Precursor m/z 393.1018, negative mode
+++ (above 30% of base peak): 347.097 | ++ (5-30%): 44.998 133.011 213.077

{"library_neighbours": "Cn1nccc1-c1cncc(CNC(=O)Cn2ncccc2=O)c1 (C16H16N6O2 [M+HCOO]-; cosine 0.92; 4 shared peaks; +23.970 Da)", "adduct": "[M+HCOO]-", "candidate_formulas": "C12H26Cl2N2O3S (-1.5 ppm), C19H16N4OS (-2.5 ppm), C13H21ClF4N2S (-4.1 ppm); 48 CHNOPSFCl formulas within 5 ppm", "formula": "C19H16N4OS", "precursor_ion": "C20H17N4O3S-", "smiles": "Cn1cc(-c2ccc(CNC(=O)c3cc4ccccc4s3)cn2)cn1", "instrument": "Orbitrap ID-X", "collision_energy": "NCE 15%"}
